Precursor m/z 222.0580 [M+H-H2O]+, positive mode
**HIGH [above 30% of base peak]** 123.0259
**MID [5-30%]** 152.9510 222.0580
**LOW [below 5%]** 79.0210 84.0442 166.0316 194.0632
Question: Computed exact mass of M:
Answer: 239.0616
Question: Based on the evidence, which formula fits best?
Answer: C11H13NO3S
Question: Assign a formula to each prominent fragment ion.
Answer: 194.0632 C10H12NOS+, 123.0259 C7H7S+
Question: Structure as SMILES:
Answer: N1(C(=O)CCC(=O)O)CCc2sccc2C1
Question: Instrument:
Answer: Orbitrap ID-X
Question: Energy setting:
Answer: NCE 30%
